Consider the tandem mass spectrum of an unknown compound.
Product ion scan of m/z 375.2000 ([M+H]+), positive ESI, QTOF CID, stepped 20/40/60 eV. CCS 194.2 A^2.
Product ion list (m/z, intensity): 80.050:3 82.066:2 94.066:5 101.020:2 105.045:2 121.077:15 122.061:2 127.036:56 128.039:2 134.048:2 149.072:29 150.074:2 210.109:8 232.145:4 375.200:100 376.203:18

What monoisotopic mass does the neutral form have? 374.1918. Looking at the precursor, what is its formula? C20H25F2N4O+. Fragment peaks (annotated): 149.072 C8H9N2O+, 127.036 C7H5F2+, 121.077 C7H9N2+. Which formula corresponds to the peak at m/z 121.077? C7H9N2+. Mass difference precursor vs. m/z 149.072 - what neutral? C12H16F2N2. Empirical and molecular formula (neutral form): C20H24F2N4O. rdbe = 10. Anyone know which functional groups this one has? amide, tertiary amine, benzene ring, piperidine, pyrazole, aryl fluoride. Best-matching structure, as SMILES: Cn1cc(C2CC2C(=O)NC2CCN(Cc3ccc(F)c(F)c3)CC2)cn1.
